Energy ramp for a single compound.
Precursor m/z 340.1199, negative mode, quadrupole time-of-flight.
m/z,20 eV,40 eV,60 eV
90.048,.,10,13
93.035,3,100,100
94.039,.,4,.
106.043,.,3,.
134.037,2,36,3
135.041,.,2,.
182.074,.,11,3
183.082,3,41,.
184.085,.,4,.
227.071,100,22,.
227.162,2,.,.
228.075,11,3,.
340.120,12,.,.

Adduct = [M-H]-
Formula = C19H19NO5
Smiles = O=C(O)C1COCCN1C(=O)c1ccc(COc2ccccc2)cc1
